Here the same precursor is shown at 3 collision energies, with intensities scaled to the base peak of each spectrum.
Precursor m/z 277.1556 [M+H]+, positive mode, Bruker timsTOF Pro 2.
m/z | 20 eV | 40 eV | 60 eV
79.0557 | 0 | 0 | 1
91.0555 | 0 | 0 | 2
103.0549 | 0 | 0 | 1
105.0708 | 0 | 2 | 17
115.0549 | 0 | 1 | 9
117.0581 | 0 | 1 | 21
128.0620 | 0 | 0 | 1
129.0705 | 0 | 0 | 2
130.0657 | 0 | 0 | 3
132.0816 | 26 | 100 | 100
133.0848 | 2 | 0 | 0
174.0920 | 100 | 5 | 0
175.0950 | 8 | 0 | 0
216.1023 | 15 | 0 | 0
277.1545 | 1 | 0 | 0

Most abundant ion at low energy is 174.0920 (C11H12NO+); at high energy it is 132.0816 (C9H10N+).
Q: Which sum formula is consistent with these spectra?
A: C15H20N2O3
Q: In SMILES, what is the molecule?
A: CC(=O)N1CCc2ccccc2C1CC(=O)NCCO
